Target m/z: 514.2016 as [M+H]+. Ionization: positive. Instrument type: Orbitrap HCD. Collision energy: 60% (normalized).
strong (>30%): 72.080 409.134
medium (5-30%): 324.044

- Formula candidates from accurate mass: C27H27N7O2S (-0.7 ppm), C16H32N7O10P (-1.0 ppm), C17H38Cl2FN5O5S (-2.2 ppm); 173 CHNOPSFCl formulas within 5 ppm
- Molecular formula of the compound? C27H27N7O2S
- Identify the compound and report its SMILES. Cc1cnc(CNC(=O)c2c(=O)c3ccc(N4CCCN(C)CC4)nc3n3c2sc2ccccc23)cn1
